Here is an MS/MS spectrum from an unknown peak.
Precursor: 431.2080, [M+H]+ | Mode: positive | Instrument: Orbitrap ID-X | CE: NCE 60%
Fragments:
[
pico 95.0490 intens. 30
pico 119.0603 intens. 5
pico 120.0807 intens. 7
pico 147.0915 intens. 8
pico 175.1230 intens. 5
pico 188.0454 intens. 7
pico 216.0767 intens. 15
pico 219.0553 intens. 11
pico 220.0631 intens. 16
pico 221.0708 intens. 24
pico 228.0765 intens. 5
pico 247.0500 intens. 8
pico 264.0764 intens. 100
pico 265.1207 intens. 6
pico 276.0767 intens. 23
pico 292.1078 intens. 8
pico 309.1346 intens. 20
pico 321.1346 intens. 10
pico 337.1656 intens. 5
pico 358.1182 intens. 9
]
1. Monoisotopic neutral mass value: 430.2005
2. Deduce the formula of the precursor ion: C25H27N4O3+
3. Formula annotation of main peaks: 321.1346 C18H17N4O2+; 309.1346 C17H17N4O2+; 276.0767 C16H10N3O2+; 264.0764 C15H10N3O2+; 221.0708 C14H9N2O+; 220.0631 C14H8N2O+; 219.0553 C14H7N2O+; 95.0490 C6H7O+
4. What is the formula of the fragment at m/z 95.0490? C6H7O+
5. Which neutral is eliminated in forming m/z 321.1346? C7H10O
6. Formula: C25H26N4O3
7. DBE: 15
8. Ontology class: Organoheterocyclic compounds > Diazanaphthalenes > Benzodiazines
9. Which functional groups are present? amide, aniline nitrogen, benzene ring, furan, pyrimidine
10. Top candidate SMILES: CCN(CC)c1nc2cc(C(=O)NCc3ccc(C)o3)ccc2c(=O)n1-c1ccccc1
